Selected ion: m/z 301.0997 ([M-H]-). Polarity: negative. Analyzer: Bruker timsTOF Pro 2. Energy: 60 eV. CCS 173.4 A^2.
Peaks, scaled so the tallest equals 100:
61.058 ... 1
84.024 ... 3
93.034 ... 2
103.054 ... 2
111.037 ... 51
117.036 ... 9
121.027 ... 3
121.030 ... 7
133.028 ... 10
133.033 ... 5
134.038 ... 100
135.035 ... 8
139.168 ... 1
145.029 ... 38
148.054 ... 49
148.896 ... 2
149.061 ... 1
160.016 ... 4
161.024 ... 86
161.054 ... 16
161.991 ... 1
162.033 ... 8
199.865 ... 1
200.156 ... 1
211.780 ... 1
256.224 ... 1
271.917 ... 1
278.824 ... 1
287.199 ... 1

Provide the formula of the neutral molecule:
C16H15FN2O3
Report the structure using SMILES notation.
O(C)c1ccc2c(c1)CC(C(=O)Nc1ccc(F)cn1)CO2
